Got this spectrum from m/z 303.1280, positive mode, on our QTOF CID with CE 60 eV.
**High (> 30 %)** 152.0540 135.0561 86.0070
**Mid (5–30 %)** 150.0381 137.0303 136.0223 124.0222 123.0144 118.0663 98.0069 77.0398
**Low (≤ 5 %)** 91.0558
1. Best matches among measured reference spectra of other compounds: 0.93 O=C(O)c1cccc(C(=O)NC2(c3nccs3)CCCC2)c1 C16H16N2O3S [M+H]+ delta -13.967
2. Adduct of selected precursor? [M+H]+
3. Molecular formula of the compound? C15H18N4OS
4. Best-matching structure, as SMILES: C1CCC(NC(=O)c2cc(C3CC3)[nH]n2)(c2nccs2)C1
